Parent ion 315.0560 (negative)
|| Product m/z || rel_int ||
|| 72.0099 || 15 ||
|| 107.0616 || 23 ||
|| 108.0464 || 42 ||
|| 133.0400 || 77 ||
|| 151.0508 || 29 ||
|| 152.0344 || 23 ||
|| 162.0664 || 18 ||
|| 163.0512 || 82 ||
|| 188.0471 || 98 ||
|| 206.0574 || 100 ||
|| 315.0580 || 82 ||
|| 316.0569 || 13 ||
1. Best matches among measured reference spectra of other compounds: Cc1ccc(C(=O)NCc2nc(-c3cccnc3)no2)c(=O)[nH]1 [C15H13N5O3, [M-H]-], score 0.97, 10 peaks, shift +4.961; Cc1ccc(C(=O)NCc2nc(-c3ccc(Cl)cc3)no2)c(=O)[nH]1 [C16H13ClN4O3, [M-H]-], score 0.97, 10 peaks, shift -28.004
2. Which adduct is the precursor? [M-H]-
3. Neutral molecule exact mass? 316.0630
4. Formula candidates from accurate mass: C14H12N4O3S (+0.8 ppm), C11H10F2N4O5 (+4.3 ppm), C16H10F2N2O3 (-8.5 ppm); 76 CHNOPSFCl formulas within 10 ppm
5. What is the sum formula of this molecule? C14H12N4O3S
6. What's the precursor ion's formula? C14H11N4O3S-
7. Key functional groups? amide, pyridine, thiophene
8. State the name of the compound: 6-methyl-2-oxo-N-{[3-(thiophen-3-yl)-1,2,4-oxadiazol-5-yl]methyl}-1,2-dihydropyridine-3-carboxamide
9. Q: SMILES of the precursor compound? n1c(-c2ccsc2)noc1CNC(=O)c1ccc(C)[nH]c1=O
10. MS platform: Bruker timsTOF Pro 2
11. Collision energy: 20 eV
12. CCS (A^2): 179.2
